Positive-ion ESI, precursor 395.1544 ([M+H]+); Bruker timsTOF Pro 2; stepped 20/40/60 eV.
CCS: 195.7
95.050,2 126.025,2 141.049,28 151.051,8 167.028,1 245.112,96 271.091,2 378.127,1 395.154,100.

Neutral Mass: 394.1463
Formula: C21H22N4O2S
Precursor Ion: C21H23N4O2S+
Groups: amide; benzene ring; thiazole
Smiles: Cc1n[nH]c(=O)c(C(=O)N(C)c2nc3c(s2)CC(c2ccccc2)CC3)c1C
